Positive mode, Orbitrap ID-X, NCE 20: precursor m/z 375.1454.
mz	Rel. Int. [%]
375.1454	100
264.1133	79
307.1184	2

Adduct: [M+H]+. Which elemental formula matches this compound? C21H18N4O3. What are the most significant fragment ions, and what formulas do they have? 264.1133 C16H14N3O+. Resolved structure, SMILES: COc1ccc2c(n1)c(CCNC(=O)c1ccco1)c1n2Cc2cccnc2-1. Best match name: nmdpef.
